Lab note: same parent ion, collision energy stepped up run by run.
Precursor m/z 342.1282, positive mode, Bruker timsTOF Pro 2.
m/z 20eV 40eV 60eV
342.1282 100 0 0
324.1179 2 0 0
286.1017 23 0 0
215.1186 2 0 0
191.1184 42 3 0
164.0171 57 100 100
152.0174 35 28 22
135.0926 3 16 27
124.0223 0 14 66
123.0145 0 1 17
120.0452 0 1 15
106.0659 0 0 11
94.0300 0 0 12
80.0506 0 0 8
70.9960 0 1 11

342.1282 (C18H20N3O2S+) dominates at low energy and 164.0171 (C8H6NOS+) at high energy.
What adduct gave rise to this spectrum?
[M+H]+
Annotate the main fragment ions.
286.1017 C15H16N3OS+; 191.1184 C11H15N2O+; 164.0171 C8H6NOS+; 152.0174 C7H6NOS+; 135.0926 C8H11N2+; 124.0223 C6H6NS+; 123.0145 C6H5NS+; 106.0659 C7H8N+
What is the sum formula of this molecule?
C18H19N3O2S
Compound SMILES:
CCC(=O)Nc1ccc(C)c(NCc2cnc(-c3ccco3)s2)c1
